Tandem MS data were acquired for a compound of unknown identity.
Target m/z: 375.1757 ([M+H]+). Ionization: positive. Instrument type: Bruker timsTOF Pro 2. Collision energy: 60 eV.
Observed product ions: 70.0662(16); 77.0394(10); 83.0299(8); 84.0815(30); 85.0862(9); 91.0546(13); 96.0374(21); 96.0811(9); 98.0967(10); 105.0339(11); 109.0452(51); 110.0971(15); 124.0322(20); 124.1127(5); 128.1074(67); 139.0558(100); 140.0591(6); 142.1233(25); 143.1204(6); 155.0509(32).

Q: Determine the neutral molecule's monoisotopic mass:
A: 374.1676
Q: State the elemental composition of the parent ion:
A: C17H28FN2O4S+
Q: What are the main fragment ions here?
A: 142.1233 C8H16NO+; 139.0558 C8H8FO+; 128.1074 C7H14NO+; 109.0452 C7H6F+; 84.0815 C5H10N+
Q: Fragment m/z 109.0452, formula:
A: C7H6F+
Q: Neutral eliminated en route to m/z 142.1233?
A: C9H12FNO3S
Q: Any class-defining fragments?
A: 109.0452 = fluorobenzyl
Q: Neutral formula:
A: C17H27FN2O4S
Q: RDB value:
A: 5
Q: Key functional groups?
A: methoxy, tertiary amine, sulfonamide, benzene ring, morpholine, aryl fluoride
Q: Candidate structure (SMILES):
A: COc1ccc(S(=O)(=O)N(C)CCN2CC(C)OC(C)C2)c(C)c1F
Q: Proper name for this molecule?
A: N-{2-[(2R,6S)-2,6-dimethylmorpholin-4-yl]ethyl}-3-fluoro-4-methoxy-N,2-dimethylbenzene-1-sulfonamide
